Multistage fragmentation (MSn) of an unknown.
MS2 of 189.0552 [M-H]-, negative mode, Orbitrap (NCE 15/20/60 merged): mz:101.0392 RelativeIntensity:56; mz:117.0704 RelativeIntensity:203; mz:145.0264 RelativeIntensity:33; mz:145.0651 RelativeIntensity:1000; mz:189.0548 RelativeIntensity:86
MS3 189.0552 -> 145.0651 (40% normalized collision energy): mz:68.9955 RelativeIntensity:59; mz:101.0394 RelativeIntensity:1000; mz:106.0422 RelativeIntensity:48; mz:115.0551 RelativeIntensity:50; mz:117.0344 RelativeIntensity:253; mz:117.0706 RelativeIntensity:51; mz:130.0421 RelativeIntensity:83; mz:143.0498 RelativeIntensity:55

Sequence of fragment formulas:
C11H9O3- -(CO2)-> C10H9O-
Formula: C11H10O3
Smiles: c1cccc2oc(C(=O)O)c(CC)c12
